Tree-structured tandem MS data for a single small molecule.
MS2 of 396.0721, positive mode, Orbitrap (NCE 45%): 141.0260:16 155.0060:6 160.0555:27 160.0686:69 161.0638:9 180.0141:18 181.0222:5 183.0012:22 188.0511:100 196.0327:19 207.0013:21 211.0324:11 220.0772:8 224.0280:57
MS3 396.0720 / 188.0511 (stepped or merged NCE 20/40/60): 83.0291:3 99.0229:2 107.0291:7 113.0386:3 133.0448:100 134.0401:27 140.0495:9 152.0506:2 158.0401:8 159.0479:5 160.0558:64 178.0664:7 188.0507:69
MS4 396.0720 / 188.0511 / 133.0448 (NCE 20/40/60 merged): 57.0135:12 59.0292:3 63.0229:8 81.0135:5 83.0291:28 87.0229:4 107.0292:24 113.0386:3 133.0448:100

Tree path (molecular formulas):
C18H14ClF3N3O2+, minus C7H7ClF2N2O gives C11H7FNO+, minus C2HNO gives C9H6F+
Adduct: [M+H]+
Formula: C18H13ClF3N3O2
Class: Pyrimidines and pyrimidine derivatives
Smiles: COC(=O)C1=C(C)NC(c2ncc(F)cc2F)=NC1c1ccc(F)cc1Cl
Name: Bay 41-4109 racemate
